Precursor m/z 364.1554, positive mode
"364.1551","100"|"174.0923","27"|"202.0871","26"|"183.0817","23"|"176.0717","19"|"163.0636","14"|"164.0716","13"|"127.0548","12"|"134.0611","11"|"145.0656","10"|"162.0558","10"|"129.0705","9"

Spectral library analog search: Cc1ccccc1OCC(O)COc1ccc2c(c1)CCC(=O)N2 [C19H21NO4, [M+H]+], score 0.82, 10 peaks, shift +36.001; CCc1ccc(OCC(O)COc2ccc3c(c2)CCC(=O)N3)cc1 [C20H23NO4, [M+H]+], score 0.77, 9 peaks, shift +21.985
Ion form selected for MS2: [M+H]+
Q: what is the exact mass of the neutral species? 363.1471
Which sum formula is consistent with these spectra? C22H21NO4
Q: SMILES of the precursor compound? O=C1CCc2cc(OCC(O)COc3ccc4ccccc4c3)ccc2N1
Give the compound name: 6-[2-hydroxy-3-(naphthalen-2-yloxy)propoxy]-1,2,3,4-tetrahydroquinolin-2-one
MS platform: Bruker timsTOF Pro 2
Which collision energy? 20/40/60 eV combined
Collision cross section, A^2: 179.3
